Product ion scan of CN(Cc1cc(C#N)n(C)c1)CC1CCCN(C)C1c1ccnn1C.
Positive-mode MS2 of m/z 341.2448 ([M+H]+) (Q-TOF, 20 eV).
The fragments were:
large, 30-100% at m/z 119.0610 [C7H7N2+], 162.1031 [C9H12N3+].
medium, 5-30% at m/z 298.2035 [C17H24N5+], 341.2457 [C19H29N6+].
small, 0-5% at m/z 192.1502 [C11H18N3+].
Ion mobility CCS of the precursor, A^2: 184.8
